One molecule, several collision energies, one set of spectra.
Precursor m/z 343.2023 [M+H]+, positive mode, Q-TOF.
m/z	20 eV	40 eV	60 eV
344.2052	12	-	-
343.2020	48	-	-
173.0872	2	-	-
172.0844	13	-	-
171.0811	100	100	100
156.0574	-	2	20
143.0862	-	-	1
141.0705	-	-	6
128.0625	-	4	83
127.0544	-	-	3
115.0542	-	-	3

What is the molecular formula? C20H26N2O3. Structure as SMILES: COc1ccc2cc(CN(C)C(=O)NC(C)C3CCCO3)ccc2c1. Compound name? 1-[(6-methoxynaphthalen-2-yl)methyl]-1-methyl-3-[1-(oxolan-2-yl)ethyl]urea.
